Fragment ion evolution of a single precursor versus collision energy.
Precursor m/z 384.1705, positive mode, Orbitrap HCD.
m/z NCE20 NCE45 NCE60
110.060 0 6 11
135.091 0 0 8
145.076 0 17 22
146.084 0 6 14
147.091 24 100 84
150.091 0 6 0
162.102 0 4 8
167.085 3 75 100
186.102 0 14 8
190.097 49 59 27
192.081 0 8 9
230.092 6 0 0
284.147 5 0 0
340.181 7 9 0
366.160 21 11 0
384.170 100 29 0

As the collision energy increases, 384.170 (C24H22N3O2+) gives way to 167.085 (C13H11+) as the dominant ion.
ADDUCT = [M+H]+
FRAGMENTS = 366.160 C24H20N3O+, 190.097 C10H12N3O+, 186.102 C11H12N3+, 167.085 C13H11+, 147.091 C9H11N2+, 146.084 C9H10N2+, 145.076 C9H9N2+
FORMULA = C24H21N3O2
SMILES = Cc1nc2cccc(C)n2c(=O)c1NC(=O)Cc1ccc(-c2ccccc2)cc1
